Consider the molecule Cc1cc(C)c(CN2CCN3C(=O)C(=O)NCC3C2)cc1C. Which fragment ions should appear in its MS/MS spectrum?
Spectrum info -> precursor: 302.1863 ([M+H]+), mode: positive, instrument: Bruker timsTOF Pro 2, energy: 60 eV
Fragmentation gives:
Large (above 30% of base peak): 91.0545 [C7H7+] / 105.0708 [C8H9+] / 117.0705 [C9H9+] / 133.1017 [C10H13+] | Medium (5-30%): 77.0396 [C6H5+] / 79.0554 / 93.0702 / 103.0549 [C8H7+] / 115.0549 [C9H7+] / 118.0783 [C9H10+] / 131.0871 [C10H11+] | Small (below 5%): 116.0628 [C9H8+]
